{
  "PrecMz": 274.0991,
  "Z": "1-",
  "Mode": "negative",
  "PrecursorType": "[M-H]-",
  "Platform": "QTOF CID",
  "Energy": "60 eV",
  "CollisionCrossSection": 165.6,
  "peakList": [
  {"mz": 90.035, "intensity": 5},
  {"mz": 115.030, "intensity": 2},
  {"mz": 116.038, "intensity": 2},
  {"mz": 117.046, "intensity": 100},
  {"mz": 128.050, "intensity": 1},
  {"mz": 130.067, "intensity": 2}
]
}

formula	C17H13N3O
smiles	N#Cc1ccc(NC(=O)Cc2c[nH]c3ccccc23)cc1
